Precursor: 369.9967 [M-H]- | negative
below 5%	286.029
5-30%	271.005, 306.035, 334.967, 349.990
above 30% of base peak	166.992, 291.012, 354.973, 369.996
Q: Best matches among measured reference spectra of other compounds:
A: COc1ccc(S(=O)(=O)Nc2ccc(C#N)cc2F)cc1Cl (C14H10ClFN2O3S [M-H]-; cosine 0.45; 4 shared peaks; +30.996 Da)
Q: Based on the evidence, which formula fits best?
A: C13H7F6NO3S
Q: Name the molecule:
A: Batabulin
Q: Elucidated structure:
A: COc1ccc(NS(=O)(=O)c2c(F)c(F)c(F)c(F)c2F)cc1F
Q: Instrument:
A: Orbitrap ID-X
Q: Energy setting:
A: NCE 20
